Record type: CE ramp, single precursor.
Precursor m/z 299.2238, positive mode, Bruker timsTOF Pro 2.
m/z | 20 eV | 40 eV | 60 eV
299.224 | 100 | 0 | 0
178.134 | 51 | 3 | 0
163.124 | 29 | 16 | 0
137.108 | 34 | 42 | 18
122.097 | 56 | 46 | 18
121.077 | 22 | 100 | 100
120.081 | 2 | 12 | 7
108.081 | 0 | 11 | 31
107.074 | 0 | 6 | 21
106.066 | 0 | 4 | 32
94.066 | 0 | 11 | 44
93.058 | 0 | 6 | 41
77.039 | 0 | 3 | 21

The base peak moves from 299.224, C18H27N4+, at the lowest energy to 121.077, C7H9N2+, at the highest.
Ion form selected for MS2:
[M+H]+
Composition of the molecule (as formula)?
C18H26N4
Elucidated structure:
c1cc(CC)ncc1CNC1CCCc2cnn(C(C)C)c21
Compound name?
N-[(6-ethylpyridin-3-yl)methyl]-1-(propan-2-yl)-4,5,6,7-tetrahydro-1H-indazol-7-amine
